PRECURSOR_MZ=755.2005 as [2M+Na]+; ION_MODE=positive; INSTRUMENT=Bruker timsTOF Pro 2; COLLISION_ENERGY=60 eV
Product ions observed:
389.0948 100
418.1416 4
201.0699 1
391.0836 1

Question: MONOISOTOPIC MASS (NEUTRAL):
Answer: 366.1050
Question: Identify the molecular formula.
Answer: C17H19FN2O4S
Question: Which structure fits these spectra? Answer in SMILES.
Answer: CN(CC(=O)NCc1ccc(Oc2ccc(F)cc2)cc1)S(C)(=O)=O
Question: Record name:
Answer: N-{[4-(4-fluorophenoxy)phenyl]methyl}-2-(N-methylmethanesulfonamido)acetamide
